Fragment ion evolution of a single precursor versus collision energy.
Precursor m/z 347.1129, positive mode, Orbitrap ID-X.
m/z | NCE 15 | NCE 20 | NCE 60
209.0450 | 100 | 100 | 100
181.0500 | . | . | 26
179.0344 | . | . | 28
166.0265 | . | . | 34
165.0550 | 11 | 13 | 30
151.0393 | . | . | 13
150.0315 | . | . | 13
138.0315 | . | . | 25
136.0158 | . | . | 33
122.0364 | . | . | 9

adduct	[M+H]+
fragments	209.0450 C10H9O5+; 181.0500 C9H9O4+; 179.0344 C9H7O4+; 166.0265 C8H6O4+; 165.0550 C9H9O3+; 151.0393 C8H7O3+; 150.0315 C8H6O3+; 138.0315 C7H6O3+
formula	C18H18O7
class	Benzophenones
smiles	c1c(C)cc(O)c(C(=O)c2c(OC)cc(O)cc2C(=O)OC)c1OC
name	Monomethylsulochrin
